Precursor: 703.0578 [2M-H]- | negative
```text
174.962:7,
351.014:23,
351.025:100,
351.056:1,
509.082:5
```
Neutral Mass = 352.0318
Formula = C12H17ClN2O4S2
Fragments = 174.962 C6H4ClO2S-
Smiles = CS(=O)(=O)NC1CCCN(S(=O)(=O)c2cccc(Cl)c2)C1
Instrument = Bruker timsTOF Pro 2
Collision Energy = stepped 20/40/60 eV
Ccs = 239.6
